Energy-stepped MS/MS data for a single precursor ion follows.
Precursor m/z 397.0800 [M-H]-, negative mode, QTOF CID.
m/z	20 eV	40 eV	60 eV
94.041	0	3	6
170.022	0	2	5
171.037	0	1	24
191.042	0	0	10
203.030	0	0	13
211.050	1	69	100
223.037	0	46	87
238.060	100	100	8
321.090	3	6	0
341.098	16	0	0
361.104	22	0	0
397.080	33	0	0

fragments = 361.104 C16H12F3N6O-, 341.098 C16H11F2N6O-, 238.060 C11H7F3N3-
formula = C16H14ClF3N6O
smiles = Cc1cc(NC(=O)CCc2nnc[nH]2)n(-c2cc(C(F)(F)F)ccc2Cl)n1
